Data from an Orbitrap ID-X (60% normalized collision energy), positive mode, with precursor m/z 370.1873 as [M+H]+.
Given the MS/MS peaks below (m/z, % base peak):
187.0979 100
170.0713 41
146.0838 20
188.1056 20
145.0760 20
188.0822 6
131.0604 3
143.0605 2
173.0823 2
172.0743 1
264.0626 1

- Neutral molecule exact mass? 369.1801
- Which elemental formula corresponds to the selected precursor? C19H24N5O3+
- Interpreted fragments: 188.1056 C10H12N4+; 187.0979 C10H11N4+; 170.0713 C10H8N3+
- Interpret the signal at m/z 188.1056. C10H12N4+
- Neutral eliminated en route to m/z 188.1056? C9H12NO3
- Formula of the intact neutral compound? C19H23N5O3
- How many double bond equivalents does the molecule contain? 11
- Class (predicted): Benzodiazines
- What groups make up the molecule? methoxy; aniline nitrogen; benzene ring; pyrimidine
- SMILES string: COc1c(OC)cc(NCc2ccc3nc(N)nc(N)c3c2C)cc1OC
- Name: trimetrexate
